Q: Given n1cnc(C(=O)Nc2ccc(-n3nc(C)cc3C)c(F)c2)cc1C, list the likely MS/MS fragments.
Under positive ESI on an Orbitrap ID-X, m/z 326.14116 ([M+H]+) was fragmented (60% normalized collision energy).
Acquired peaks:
Big peaks: 192.05679	232.08834 [C12H11FN3O+] | Mid-size peaks: 66.03374 [C4H4N+]	93.04466 [C5H5N2+]	95.06026 [C5H7N2+]	148.05572	149.06350	163.06664	171.05538	176.03820	191.06156	217.06488
